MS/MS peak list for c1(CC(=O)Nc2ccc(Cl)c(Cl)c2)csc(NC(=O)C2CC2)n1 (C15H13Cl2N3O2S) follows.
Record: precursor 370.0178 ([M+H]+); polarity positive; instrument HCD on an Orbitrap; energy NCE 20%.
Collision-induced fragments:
113.0168 (2), 181.0429 (100), 209.0380 (6), 301.9918 (46), 352.0073 (3), 370.0175 (69)
